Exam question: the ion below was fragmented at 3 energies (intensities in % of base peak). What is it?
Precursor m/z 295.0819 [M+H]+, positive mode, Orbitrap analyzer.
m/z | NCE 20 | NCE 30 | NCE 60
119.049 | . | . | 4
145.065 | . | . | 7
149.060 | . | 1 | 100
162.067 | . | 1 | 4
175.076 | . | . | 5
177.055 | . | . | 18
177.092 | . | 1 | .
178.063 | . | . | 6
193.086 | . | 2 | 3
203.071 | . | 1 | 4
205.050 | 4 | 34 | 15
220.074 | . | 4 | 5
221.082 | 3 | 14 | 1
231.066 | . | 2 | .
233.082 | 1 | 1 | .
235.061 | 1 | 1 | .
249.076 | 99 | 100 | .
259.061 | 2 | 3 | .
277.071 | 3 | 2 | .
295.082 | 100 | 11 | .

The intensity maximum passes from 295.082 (C14H15O7+) at low energy to 149.060 (C9H9O2+) at high energy.
1. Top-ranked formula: C14H14O7
2. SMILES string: COc1cc(OC)c2c(=O)oc(CC(O)C(=O)O)cc2c1
